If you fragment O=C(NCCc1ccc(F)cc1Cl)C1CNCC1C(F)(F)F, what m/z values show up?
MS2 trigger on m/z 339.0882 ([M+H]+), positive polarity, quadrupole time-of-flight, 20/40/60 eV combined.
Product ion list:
339.0891 ... 1.00 <C14H16ClF4N2O+> | 310.0623 ... 0.15 <C13H13ClF4NO+> | 186.0486 ... 0.25 | 166.0478 ... 0.54 <C6H7F3NO+> | 157.0220 ... 0.73 <C8H7ClF+> | 138.0529 ... 0.70 <C5H7F3N+> | 137.0200 ... 0.26 | 121.0451 ... 0.16 <C8H6F+> | 109.0261 ... 0.16 <C4H4F3+> | 102.0464 ... 0.10 <C8H6+> | 101.0388 ... 0.19 <C8H5+> | 98.0401 ... 0.19 <C5H5FN+> | 91.0357 ... 0.07 <C4H5F2+> | 89.0199 ... 0.09 <C4H3F2+>
